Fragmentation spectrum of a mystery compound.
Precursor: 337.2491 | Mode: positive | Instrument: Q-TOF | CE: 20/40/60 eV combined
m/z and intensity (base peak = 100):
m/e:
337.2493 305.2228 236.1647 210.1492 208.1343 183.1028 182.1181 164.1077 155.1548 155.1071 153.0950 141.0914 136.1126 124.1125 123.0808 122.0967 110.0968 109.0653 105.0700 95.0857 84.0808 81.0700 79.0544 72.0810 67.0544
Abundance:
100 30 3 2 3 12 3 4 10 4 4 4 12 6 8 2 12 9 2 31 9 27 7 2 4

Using [M+H]+, the arithmetic 337.2491 - 1.0073 gives 336.2418 Da for M.
Got 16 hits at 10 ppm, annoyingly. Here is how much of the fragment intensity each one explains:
C12H32N8OS -0.5 ppm, 71%
C19H32N2O3 +1.6 ppm, 98%
C15H28N8O +9.6 ppm, 70%
Given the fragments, C19H32N2O3 is the most plausible formula (+1.6 ppm; RDBE 5).
Taking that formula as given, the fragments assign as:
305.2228 C18H29N2O2+, loss of methanol (CH4O)
183.1028 C10H15O3+, loss of C9H18N2
155.1548 C9H19N2+, loss of C10H14O3
136.1126 C9H14N+, loss of C10H19NO3
110.0968 C7H12N+, loss of C12H21NO3
109.0653 C7H9O+, loss of C12H24N2O2
95.0857 C7H11+, loss of C12H22N2O3
84.0808 C5H10N+, loss of C14H23NO3; tetrahydropyridinium (piperidine type)
81.0700 C6H9+, loss of C13H24N2O3
We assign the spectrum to methyl 2-(1-{2-oxo-2-[4-(pyrrolidin-1-yl)piperidin-1-yl]ethyl}cyclopentyl)acetate, formula C19H32N2O3, SMILES COC(=O)CC1(CC(=O)N2CCC(N3CCCC3)CC2)CCCC1.
